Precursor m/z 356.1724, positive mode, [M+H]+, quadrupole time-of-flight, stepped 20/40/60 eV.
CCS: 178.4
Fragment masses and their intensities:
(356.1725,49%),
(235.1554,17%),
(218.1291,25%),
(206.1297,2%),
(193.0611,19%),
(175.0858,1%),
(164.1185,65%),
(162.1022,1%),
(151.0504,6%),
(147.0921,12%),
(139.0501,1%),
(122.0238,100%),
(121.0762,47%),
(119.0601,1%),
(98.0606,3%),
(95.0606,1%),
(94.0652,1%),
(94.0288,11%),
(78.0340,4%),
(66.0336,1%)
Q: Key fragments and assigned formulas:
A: 235.1554 C12H19N4O+; 218.1291 C12H16N3O+; 193.0611 C9H9N2O3+; 164.1185 C9H14N3+; 147.0921 C9H11N2+; 122.0238 C6H4NO2+; 121.0762 C7H9N2+; 94.0288 C5H4NO+
Q: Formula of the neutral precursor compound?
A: C18H21N5O3
Q: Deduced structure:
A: O=C(NCCC(=O)N1CCN(c2ccccn2)CC1)c1ccc(O)nc1
Q: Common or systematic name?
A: 6-hydroxy-N-{3-oxo-3-[4-(pyridin-2-yl)piperazin-1-yl]propyl}pyridine-3-carboxamide
